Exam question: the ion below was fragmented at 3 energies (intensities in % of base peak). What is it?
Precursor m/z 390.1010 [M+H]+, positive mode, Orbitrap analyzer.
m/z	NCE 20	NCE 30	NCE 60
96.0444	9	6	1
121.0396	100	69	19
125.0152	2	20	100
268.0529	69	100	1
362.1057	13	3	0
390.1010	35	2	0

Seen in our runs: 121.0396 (C6H5N2O+) tops the low-energy scan, 125.0152 (C7H6Cl+) tops the high-energy scan.
Q: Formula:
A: C22H16ClN3O2
Q: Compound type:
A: N-alkylindoles
Q: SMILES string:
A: O=C(Nc1ccncc1)C(=O)c1cn(Cc2ccc(Cl)cc2)c2ccccc12
Q: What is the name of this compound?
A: Indibulin
